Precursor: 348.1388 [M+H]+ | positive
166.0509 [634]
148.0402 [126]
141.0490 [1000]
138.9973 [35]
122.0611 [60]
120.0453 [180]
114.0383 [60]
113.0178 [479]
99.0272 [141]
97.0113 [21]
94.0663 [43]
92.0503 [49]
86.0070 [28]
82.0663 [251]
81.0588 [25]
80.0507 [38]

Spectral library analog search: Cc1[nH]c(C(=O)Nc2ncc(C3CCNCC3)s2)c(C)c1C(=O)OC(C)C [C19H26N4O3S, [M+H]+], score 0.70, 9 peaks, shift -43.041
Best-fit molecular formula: C17H21N3O3S
Which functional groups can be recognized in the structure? ester; amide; thiazole
Annotation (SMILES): Cc1[nH]c(C(=O)Nc2nc(C3CC3)cs2)c(C)c1C(=O)OC(C)C
Instrument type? Bruker timsTOF Pro 2
Collision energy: 60 eV
Collision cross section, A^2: 189.9
